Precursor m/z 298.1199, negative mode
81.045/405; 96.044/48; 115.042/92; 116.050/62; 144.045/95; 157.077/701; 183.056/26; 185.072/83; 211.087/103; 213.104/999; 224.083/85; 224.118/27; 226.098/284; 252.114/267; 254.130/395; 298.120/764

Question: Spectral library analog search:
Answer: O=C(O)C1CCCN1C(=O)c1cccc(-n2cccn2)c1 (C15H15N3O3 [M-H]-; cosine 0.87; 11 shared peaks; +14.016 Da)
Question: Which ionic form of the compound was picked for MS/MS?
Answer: [M-H]-
Question: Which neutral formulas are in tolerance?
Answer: C16H17N3O3 (+0.6 ppm), C11H17F4N3O2 (+5.0 ppm), C9H14FN9O2 (+5.8 ppm), C9H22FN5OS2 (+7.3 ppm); 32 CHNOPSFCl formulas within 10 ppm
Question: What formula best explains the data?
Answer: C16H17N3O3
Question: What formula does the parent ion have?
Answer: C16H16N3O3-
Question: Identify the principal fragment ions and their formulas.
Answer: 254.130 C15H16N3O-, 252.114 C15H14N3O-, 226.098 C13H12N3O-, 213.104 C13H13N2O-, 211.087 C13H11N2O-, 157.077 C10H9N2-, 144.045 C9H6NO-, 81.045 C4H5N2-
Question: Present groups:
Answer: carboxylic acid, amide, benzene ring, pyrrolidine, pyrazole
Question: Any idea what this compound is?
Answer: 1-[3-(3-methyl-1H-pyrazol-1-yl)benzoyl]pyrrolidine-2-carboxylic acid
Question: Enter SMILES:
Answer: Cc1ccn(-c2cccc(C(=O)N3CCCC3C(=O)O)c2)n1
Question: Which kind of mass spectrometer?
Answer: Bruker timsTOF Pro 2
Question: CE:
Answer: 20/40/60 eV combined
Question: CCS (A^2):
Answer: 173.5
